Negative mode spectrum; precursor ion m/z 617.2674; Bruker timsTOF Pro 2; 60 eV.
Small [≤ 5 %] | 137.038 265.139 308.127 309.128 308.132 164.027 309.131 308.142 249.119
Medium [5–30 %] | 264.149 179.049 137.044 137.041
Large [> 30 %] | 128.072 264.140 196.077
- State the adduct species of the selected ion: [2M-H]-
- What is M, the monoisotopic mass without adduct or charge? 309.1376
- Proposed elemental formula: C16H20FNO4
- Precursor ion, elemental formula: C32H39F2N2O8-
- Rings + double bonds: 7
- Key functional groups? carboxylic acid, amide, methoxy, benzene ring, piperidine, aryl fluoride
- Please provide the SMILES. COc1ccc(CCC(=O)N2CCCC(C(=O)O)C2)cc1F
